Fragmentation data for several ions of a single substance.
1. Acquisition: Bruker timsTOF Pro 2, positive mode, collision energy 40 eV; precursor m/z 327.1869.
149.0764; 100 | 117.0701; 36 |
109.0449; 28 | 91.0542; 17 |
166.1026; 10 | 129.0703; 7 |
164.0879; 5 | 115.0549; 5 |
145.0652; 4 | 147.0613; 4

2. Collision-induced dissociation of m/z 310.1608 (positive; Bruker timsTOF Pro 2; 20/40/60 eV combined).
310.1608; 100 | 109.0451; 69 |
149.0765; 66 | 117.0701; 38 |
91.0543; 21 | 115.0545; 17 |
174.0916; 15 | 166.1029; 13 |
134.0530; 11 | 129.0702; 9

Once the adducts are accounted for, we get 326.1796 from 327.1869 as [M+H]+; 326.1801 from 310.1608 as [M+H-NH3]+.
FORMULA: C20H23FN2O
FRAGMENTS: from the [M+H-NH3]+ precursor, 149.0765 C10H10F+, 117.0701 C9H9+, 115.0545 C9H7+, 109.0451 C7H6F+, 91.0543 C7H7+
SMILES: NC(CCC(=O)N1CCCC1c1ccc(F)cc1)c1ccccc1
